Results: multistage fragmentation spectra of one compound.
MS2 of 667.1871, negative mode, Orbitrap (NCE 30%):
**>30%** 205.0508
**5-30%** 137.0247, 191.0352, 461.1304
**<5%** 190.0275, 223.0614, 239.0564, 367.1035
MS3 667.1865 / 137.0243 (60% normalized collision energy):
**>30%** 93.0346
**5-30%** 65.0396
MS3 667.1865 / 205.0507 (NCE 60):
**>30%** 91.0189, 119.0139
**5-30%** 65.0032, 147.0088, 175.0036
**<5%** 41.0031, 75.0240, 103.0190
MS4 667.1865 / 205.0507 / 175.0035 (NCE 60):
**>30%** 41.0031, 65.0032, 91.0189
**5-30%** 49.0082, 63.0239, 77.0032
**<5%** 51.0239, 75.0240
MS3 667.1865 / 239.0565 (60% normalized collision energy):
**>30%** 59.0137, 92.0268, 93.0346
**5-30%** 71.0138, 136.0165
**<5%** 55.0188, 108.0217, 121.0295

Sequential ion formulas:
C30H35O17-, minus C23H30O14 gives C7H5O3-
C30H35O17-, minus C19H26O13 gives C11H9O4-, minus C2H6 gives C9H3O4-
C30H35O17-, minus C19H24O11 gives C11H11O6-
Which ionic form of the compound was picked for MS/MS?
[M-H]-
Molecular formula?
C30H36O17
Identify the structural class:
Cinnamic acids and derivatives
Resolved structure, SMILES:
OC1C(COC(=O)c2ccc(O)cc2)OC(OC2(CO)OC(CO)C(O)C2OC(=O)C=Cc2cc(OC)c(O)c(OC)c2)C(O)C1O
Substance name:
Tenuifoliside B
